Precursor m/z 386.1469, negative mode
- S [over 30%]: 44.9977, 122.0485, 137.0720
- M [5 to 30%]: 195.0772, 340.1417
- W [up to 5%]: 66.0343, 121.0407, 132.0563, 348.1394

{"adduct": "[M+HCOO]-", "formula": "C17H19N5O3", "fragments": "340.1417 C17H18N5O3-, 195.0772 C9H11N2O3-, 137.0720 C7H9N2O-", "smiles": "COc1cn(CC(=O)NCCc2nnc3ccccn23)c(C)cc1=O", "instrument": "Orbitrap ID-X, MSn scans merged into one pseudo-MS2", "collision_energy": "stepped or merged NCE 15/20/40/60"}
